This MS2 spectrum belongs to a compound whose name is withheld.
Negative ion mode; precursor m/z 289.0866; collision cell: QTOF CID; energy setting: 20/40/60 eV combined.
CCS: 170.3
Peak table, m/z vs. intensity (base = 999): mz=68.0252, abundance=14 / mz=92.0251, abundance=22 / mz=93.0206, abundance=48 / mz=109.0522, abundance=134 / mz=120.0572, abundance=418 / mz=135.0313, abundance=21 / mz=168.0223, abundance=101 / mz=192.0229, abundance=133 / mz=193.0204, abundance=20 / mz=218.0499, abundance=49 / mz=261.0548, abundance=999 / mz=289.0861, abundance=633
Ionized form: [M-H]-. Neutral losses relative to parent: C2H4 (ethylene) to 261.0548. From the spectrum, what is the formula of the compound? C14H15ClN4O. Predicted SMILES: Cc1cc(Cl)ccc1C(=O)NC1(c2nnc[nH]2)CCC1. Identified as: 4-chloro-2-methyl-N-[1-(4H-1,2,4-triazol-3-yl)cyclobutyl]benzamide.
